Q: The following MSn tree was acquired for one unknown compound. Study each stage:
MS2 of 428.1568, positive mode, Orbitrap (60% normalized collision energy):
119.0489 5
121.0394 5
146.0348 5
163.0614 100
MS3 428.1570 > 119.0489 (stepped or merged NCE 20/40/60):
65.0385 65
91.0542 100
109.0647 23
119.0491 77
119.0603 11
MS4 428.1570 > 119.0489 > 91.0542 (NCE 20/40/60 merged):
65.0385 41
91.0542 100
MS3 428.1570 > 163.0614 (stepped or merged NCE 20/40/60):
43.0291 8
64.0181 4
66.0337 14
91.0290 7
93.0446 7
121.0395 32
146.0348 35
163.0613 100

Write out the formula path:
C20H22N5O6+ -(C12H15N5O5)-> C8H7O+ -(CO)-> C7H7+
C20H22N5O6+ -(C13H15NO5)-> C7H7N4O+
adduct	[M+H]+
formula	C20H21N5O6
smiles	NC1=NC(=O)C2C(CCc3ccc(C(=O)NC(CCC(=O)O)C(=O)O)cc3)=CN=C2N1
name	Pemetrexed (disodium hemipenta
